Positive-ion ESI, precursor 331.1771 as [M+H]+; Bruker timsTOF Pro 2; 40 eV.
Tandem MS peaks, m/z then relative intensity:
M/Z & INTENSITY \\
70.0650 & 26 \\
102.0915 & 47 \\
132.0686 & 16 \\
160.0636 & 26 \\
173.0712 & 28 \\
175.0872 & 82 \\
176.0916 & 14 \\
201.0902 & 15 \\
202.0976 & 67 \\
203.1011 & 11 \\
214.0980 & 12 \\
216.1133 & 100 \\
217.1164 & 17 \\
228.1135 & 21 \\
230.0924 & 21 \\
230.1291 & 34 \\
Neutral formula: C17H22N4O3
Proposed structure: COCCN1CCN(c2nc3ccc(OC)cc3nc2C)CC1=O
